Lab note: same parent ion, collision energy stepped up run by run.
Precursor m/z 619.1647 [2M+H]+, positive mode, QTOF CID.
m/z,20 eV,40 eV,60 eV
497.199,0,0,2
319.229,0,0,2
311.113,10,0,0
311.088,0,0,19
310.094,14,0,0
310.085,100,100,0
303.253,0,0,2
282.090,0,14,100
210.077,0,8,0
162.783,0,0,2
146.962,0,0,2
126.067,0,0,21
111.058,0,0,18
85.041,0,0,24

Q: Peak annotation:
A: 282.090 C12H16N3O3S+, 126.067 C5H8N3O+, 85.041 C3H5N2O+
Q: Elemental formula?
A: C13H15N3O4S
Q: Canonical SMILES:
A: O=C1NCC2CN(S(=O)(=O)c3ccccc3)CCN2C1=O
Q: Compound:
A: 8-(benzenesulfonyl)-octahydro-1H-[1,4]diazino[1,2-a]pyrazine-3,4-dione
